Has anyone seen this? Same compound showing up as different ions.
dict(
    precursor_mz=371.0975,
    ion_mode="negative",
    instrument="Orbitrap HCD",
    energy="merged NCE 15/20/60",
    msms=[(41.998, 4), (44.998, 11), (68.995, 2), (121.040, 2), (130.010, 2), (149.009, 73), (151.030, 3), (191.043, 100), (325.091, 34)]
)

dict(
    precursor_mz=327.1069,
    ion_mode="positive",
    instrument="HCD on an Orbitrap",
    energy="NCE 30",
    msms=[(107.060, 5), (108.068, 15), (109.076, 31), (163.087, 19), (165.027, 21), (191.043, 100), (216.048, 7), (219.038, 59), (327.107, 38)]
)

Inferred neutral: 326.0993 from 371.0975 as [M+HCOO]-, 326.0996 from 327.1069 as [M+H]+
FORMULA: C14H13F3N4O2
FRAGMENTS: from the [M+H]+ precursor, 191.043 C7H6F3N2O+, 165.027 C5H4F3N2O+, 163.087 C9H11N2O+, 109.076 C6H9N2+, 108.068 C6H8N2+
SMILES: CC(C(=O)NCc1ccncc1)n1nc(C(F)(F)F)ccc1=O
